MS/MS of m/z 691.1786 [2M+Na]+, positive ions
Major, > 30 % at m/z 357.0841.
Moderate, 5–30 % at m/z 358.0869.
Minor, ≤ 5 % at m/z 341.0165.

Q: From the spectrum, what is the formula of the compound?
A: C14H14F4N2O3
Q: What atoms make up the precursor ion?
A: C28H28F8N4NaO6+
Q: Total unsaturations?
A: 7
Q: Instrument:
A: Bruker timsTOF Pro 2
Q: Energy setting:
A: 40 eV
Q: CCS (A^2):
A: 241.2
